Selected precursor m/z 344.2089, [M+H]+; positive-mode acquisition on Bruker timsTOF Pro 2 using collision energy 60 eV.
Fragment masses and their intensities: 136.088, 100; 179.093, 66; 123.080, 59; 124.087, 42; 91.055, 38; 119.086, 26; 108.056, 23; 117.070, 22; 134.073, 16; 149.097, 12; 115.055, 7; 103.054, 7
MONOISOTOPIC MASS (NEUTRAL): 343.2008
Assign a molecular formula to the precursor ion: C18H26N5O2+
Product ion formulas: 179.093 C8H11N4O+, 136.088 C7H10N3+, 124.087 C6H10N3+, 123.080 C8H11O+, 91.055 C7H7+
Annotation, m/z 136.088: C7H10N3+
The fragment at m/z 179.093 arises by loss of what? C10H15NO
Diagnostic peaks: 91.055 = benzyl/tropylium
Write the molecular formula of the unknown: C18H25N5O2
Sum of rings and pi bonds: 9
Substructures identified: methoxy, urea, benzene ring
Predicted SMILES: COc1ccc(C)cc1C(C)NC(=O)NCCc1nnc2n1CCC2
